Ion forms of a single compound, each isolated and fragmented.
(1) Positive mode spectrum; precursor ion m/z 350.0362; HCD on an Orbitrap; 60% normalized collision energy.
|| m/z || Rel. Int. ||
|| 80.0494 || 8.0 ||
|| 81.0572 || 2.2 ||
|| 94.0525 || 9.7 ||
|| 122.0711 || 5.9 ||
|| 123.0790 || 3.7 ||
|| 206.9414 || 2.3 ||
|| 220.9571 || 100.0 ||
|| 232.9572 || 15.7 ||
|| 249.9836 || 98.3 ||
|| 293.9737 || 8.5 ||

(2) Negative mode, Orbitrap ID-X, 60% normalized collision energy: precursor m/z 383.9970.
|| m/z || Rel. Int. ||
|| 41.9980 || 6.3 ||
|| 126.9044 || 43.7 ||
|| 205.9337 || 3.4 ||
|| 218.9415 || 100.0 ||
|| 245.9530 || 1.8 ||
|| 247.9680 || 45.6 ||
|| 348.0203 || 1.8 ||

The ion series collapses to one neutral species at 349.0289 from 350.0362 as [M+H]+, 349.0276 from 383.9970 as [M+Cl]-.
Assigned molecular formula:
C11H16IN3O2
Formula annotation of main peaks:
from the [M+H]+ precursor, 293.9737 C7H9IN3O2+; 249.9836 C6H9IN3+; 232.9572 C6H6IN2+; 220.9571 C5H6IN2+; 94.0525 C5H6N2+
Proposed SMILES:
CC(C)(C)OC(=O)N1CCc2nc(I)[nH]c2C1
